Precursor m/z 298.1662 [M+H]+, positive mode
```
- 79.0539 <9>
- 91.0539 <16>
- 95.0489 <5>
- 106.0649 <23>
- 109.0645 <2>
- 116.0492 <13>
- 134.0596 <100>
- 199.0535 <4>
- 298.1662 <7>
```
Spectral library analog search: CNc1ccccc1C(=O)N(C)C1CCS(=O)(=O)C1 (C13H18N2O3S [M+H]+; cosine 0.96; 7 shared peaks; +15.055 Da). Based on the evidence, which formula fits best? C16H19N5O. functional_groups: amide; aniline nitrogen; benzene ring; piperazine. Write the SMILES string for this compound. CNc1ccccc1C(=O)N1CCN(c2cnccn2)CC1. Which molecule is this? N-methyl-2-[4-(pyrazin-2-yl)piperazine-1-carbonyl]aniline. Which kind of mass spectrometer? Orbitrap ID-X. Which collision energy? NCE 15/20/30/60 merged.
